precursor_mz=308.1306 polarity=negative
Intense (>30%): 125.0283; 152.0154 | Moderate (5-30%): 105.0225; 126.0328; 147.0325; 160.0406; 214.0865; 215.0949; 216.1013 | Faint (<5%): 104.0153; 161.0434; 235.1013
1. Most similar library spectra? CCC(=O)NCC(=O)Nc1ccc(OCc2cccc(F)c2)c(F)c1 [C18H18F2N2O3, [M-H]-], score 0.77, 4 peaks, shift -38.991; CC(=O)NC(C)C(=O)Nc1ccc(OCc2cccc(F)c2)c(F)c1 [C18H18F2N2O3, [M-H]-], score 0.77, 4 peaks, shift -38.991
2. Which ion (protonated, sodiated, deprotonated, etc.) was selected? [M-H]-
3. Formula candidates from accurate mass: C16H20FNO4 (+0.8 ppm), C12H25ClN3O2P (+1.9 ppm), C12H19N7OS (+2.3 ppm), C19H19NO3 (+4.5 ppm), C14H25F2NS2 (-5.7 ppm); 30 CHNOPSFCl formulas within 10 ppm
4. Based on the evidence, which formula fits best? C16H20FNO4
5. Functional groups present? carboxylic acid, amide, benzene ring, aryl fluoride
6. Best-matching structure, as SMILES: CCOc1ccc(NC(=O)C2CCCC(C(=O)O)C2)c(F)c1
7. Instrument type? Bruker timsTOF Pro 2
8. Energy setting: 40 eV
9. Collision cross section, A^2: 178.1
